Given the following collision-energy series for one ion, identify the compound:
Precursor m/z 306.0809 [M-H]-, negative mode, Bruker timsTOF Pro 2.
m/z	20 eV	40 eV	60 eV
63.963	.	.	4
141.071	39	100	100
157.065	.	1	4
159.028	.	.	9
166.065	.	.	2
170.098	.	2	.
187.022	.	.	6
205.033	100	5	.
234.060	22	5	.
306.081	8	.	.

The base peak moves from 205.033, C11H9O2S-, at the lowest energy to 141.071, C11H9-, at the highest.
1. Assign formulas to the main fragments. 234.060 C12H12NO2S-; 205.033 C11H9O2S-; 141.071 C11H9-
2. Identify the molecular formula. C15H17NO4S
3. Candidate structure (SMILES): Cc1ccc2ccccc2c1S(=O)(=O)N(C)C(C)C(=O)O
